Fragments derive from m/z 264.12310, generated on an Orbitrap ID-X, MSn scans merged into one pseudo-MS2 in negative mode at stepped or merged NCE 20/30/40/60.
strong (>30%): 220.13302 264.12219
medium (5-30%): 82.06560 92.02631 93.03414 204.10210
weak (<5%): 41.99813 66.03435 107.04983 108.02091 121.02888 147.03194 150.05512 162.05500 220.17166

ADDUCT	[M-H]-
NEUTRAL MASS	265.1314
FRAGMENTS	220.13302 C13H18NO2-, 204.10210 C12H14NO2-, 121.02888 C7H5O2-, 107.04983 C7H7O-, 93.03414 C6H5O-, 92.02631 C6H4O-, 82.06560 C5H8N-
NEUTRAL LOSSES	CO2 (carbon dioxide) to 220.13302
FORMULA	C14H19NO4
SMILES	COc1cccc(C(=O)NC(CC(C)C)C(=O)O)c1
NAME	N-(3-methoxybenzoyl)leucine
